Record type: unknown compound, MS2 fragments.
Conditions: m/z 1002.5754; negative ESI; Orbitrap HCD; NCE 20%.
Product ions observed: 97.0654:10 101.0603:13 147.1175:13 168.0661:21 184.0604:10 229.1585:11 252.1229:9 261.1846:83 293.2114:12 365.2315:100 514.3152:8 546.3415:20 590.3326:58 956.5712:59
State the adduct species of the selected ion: [M+HCOO]-. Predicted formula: C53H83NO14. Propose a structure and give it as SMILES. COC1CC2CCC(C)C(O)(O2)C(=O)C(=O)N2CCCCC2C(=O)OC(C(C)CC2CCC(OCCO)C(OC)C2)CC(=O)C(C)C=C(C)C(O)C(OC)C(=O)C(C)CC(C)C=CC=CC=C1C. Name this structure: 001, RAD.
